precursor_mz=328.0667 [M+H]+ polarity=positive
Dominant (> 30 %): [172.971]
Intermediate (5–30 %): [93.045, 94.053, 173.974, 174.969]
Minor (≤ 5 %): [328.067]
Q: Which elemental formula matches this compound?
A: C13H18BrN3O2
Q: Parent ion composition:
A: C13H19BrN3O2+
Q: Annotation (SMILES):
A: CCC1(NC(=O)Nc2ccncc2Br)CCOCC1
Q: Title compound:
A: 1-(3-bromopyridin-4-yl)-3-(4-ethyloxan-4-yl)urea
Q: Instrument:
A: Bruker timsTOF Pro 2
Q: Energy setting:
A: 20/40/60 eV combined
Q: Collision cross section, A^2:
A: 174.4
